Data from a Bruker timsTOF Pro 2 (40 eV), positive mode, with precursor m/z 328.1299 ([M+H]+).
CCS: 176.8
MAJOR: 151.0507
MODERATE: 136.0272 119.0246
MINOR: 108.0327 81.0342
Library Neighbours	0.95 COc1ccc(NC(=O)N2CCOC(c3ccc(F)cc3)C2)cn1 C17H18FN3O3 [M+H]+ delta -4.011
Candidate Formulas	C17H17N3O4 (+2.2 ppm), C15H14FN7O (-5.4 ppm), C18H18FN3S (+6.3 ppm), C10H14FN9O3 (+6.9 ppm); 50 CHNOPSFCl formulas within 10 ppm
Formula	C17H17N3O4
Precursor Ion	C17H18N3O4+
Smiles	C(c1ccco1)N(Cc1ccco1)C(=O)Nc1ccc(OC)nc1
